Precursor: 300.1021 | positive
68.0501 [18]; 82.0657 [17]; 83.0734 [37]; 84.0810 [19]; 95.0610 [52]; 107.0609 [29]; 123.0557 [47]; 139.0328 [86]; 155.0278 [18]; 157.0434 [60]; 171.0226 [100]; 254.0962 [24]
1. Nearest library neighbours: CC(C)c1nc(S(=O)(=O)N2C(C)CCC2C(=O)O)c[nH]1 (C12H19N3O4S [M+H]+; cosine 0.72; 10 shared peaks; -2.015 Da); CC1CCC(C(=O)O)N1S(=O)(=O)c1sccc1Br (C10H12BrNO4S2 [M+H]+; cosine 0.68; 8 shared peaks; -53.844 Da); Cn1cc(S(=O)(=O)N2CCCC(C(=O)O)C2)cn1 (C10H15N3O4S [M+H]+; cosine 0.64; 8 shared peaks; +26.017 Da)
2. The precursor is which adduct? [M+H]+
3. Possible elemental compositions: C12H17N3O4S (+2.8 ppm), C14H15F2NO4 (-7.0 ppm), C7H15F2N7O2S (-9.3 ppm); 41 CHNOPSFCl formulas within 10 ppm
4. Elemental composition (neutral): C12H17N3O4S
5. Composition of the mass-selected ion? C12H18N3O4S+
6. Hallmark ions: 84.0810 = tetrahydropyridinium (piperidine type)
7. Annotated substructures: carboxylic acid, sulfonamide, piperidine, imidazole
8. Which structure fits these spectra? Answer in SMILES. O=C(O)C1CCCCN1S(=O)(=O)c1cnc2n1CCC2
9. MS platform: Bruker timsTOF Pro 2
10. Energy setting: 40 eV
11. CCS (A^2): 164.9
